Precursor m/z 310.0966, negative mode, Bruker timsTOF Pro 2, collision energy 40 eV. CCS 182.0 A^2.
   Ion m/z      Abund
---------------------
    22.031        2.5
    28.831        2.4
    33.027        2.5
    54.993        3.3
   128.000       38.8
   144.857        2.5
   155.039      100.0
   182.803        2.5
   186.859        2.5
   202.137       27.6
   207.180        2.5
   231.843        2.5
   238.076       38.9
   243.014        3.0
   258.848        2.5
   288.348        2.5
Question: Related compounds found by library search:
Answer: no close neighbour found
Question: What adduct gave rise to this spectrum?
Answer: [M-H]-
Question: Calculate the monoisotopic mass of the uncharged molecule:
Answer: 311.1037
Question: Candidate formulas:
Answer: C14H18ClN3O3 (+0.7 ppm), C10H19F2N5S2 (-3.6 ppm), C10H11F2N9O (-5.1 ppm), C11H17F3N3O2P (+9.1 ppm); 39 CHNOPSFCl formulas within 10 ppm
Question: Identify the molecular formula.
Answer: C14H18ClN3O3
Question: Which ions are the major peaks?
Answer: 128.000 C4H3ClN3-
Question: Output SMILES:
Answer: C1(C(=O)O)CCCCN1C(=O)c1nc(C(C)C)ncc1Cl
Question: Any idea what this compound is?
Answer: 1-[5-chloro-2-(propan-2-yl)pyrimidine-4-carbonyl]piperidine-2-carboxylic acid
